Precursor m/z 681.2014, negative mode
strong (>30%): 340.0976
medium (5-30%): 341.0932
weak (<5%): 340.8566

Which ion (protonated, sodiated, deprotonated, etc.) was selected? [2M-H]-
What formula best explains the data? C14H19N3O5S
Which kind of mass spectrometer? Bruker timsTOF Pro 2
Collision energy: 20 eV
Collision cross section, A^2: 242.2
